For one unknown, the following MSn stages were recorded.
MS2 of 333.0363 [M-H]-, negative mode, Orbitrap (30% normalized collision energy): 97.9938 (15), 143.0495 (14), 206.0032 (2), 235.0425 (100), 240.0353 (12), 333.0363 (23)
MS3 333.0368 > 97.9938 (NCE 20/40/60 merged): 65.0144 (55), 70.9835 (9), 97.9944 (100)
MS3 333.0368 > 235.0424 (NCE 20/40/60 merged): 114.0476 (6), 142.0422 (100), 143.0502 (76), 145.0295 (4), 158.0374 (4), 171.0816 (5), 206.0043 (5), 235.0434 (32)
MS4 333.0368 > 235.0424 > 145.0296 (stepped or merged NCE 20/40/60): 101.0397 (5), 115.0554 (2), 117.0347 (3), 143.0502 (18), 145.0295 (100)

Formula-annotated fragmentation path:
C15H13N2O3S2- -(C12H11O3S)-> C3H2N2S-
C15H13N2O3S2- -(C3H2N2S)-> C12H11O3S-
- What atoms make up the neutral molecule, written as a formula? C15H14N2O3S2
- SMILES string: c12ccccc1c(OCC)ccc2S(=O)(=O)Nc1nccs1
